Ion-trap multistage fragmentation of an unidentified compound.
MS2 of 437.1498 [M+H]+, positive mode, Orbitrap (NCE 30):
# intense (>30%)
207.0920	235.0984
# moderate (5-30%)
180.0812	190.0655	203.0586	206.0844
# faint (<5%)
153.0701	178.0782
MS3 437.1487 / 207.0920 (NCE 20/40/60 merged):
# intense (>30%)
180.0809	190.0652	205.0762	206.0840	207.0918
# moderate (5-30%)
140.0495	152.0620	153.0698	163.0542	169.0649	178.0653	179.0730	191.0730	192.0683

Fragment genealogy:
C22H22ClN6O2+, minus C8H11ClN4O2 gives C14H11N2+
Which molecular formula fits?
C22H21ClN6O2
Likely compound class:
Biphenyls and derivatives
2D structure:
CCCCc1nc(Cl)c(C(=O)O)n1Cc1ccc(-c2ccccc2-c2nn[nH]n2)cc1
Identify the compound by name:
Losartan carboxylic acid
